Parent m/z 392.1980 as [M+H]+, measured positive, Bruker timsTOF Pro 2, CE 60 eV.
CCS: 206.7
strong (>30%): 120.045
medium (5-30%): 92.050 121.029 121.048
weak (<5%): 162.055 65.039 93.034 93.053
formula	C23H25N3O3
smiles	[nH]1cc(C2CCN(C(=O)c3ccc(NC(C)=O)cc3)CC2)c2cc(OC)ccc12
